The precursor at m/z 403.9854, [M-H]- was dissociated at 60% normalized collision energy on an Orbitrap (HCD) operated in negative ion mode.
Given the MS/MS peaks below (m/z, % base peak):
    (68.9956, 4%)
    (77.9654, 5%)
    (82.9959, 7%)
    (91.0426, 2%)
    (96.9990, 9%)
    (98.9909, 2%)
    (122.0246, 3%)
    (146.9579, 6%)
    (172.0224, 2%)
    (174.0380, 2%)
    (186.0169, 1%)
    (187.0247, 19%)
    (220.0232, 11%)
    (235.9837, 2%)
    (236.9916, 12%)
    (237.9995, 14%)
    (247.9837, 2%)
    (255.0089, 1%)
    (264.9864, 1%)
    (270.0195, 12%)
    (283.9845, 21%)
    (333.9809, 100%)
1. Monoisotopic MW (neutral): 404.9928
2. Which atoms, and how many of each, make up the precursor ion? C13H8F6NO3S2-
3. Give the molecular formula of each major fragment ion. 146.9579 C4H3O2S2-; 82.9959 C4H3S-; 77.9654 NO2S-
4. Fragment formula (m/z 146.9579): C4H3O2S2-
5. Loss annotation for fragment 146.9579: C9H5F6NO
6. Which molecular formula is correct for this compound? C13H9F6NO3S2
7. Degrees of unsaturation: 7
8. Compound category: Benzene and substituted derivatives / Sulfanilides
9. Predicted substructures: alcohol; aniline nitrogen; sulfonamide; benzene ring; thiophene; trifluoromethyl
10. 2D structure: O=S(=O)(Nc1ccc(C(O)(C(F)(F)F)C(F)(F)F)cc1)c1cccs1
